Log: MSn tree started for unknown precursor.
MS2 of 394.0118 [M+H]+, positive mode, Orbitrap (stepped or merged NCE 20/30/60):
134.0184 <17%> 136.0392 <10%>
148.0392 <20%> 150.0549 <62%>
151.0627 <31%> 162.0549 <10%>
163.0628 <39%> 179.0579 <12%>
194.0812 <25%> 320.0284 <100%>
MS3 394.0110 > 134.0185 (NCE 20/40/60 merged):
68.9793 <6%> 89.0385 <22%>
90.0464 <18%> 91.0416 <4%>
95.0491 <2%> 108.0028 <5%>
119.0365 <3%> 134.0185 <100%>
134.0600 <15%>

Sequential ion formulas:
C17H17BrNO3S+ -(C9H11BrNO3)-> C8H6S+
1. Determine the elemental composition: C17H16BrNO3S
2. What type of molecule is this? Benzenoids > Benzene and substituted derivatives > Methoxybenzenes
3. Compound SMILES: COc1ccc(N2C(=O)CSC2c2cccc(Br)c2)c(OC)c1
